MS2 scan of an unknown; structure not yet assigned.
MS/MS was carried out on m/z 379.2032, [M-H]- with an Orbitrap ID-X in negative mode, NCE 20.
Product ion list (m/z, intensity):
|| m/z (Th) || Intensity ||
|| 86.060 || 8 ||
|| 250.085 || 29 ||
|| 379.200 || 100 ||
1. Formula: C23H28N2O3
2. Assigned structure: CCCC(=O)NCC(c1ccc(OCC)c(OC)c1)c1c[nH]c2ccccc12
